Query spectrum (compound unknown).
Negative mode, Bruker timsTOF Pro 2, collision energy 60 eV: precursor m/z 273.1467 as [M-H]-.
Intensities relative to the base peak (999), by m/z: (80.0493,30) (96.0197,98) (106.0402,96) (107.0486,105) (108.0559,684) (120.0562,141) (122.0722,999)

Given [M-H]-, one obtains M = 273.1467 + 1.0073 = 274.1540 Da.
Candidates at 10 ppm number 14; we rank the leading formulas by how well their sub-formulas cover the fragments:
C13H18N6O -0.8 ppm, 100%
C12H22N2O5 +4.0 ppm, 100%
C10H19FN6O2 -5.0 ppm, 100%
Coverage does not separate C13H18N6O from C12H22N2O5; the formula is C13H18N6O (-0.8 ppm, RDBE 8).
Can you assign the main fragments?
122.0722 C6H8N3-, loss of C7H9N3O
120.0562 C6H6N3-, loss of C7H11N3O
108.0559 C5H6N3-, loss of C8H11N3O
106.0402 C5H4N3-, loss of C8H13N3O
96.0197 C3H2N3O-, loss of C10H15N3
So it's Cc1cnc(C)c(NCC2CCOC2c2ncn[nH]2)n1, which fits C13H18N6O.
